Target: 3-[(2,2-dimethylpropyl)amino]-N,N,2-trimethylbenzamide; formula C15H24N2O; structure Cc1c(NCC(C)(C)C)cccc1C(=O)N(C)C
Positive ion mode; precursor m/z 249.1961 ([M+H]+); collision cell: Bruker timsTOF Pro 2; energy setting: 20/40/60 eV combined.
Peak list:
Major, 30-100%: 249.1966 [C15H25N2O+], 204.1394 [C13H18NO+]. Moderate, 5-30%: 72.0451 [C3H6NO+], 106.0660 [C7H8N+], 120.0820 [C8H10N+], 176.1445 [C12H18N+], 179.1189 [C10H15N2O+]. Minor, 0-5%: 79.0547, 91.0547 [C7H7+], 146.0969 [C10H12N+], 77.0391 [C6H5+], 108.0812 [C7H10N+].
